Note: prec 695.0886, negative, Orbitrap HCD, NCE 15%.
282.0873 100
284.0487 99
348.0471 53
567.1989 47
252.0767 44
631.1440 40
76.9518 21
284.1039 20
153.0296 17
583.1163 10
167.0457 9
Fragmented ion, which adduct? [M-H]-. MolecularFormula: C30H28N6O6S4. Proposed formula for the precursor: C30H27N6O6S4-. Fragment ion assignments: 631.1440 C30H27N6O6S2-, 567.1989 C30H27N6O6-, 76.9518 CHS2-. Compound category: Indoles and derivatives. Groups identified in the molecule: lactam; alcohol; aniline nitrogen; benzene ring; piperazine; pyrrolidine. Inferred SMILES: CN1C(=O)C23CC4(C56CC78SSC(CO)(C(=O)N7C5Nc5ccccc56)N(C)C8=O)c5ccccc5NC4N2C(=O)C1(CO)SS3. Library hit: Chaetocin. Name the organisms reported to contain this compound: Chaetomium virescens, Chaetomium minutum.
